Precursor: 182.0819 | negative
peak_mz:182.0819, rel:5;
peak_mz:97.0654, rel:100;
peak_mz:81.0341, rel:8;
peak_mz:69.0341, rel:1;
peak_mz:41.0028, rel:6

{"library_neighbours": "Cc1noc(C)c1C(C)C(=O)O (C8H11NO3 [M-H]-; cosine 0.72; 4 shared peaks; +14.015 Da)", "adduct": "[M-H]-", "formula": "C9H13NO3", "smiles": "CCC(C(=O)O)c1c(C)noc1C", "instrument": "Orbitrap ID-X", "collision_energy": "NCE 20%"}
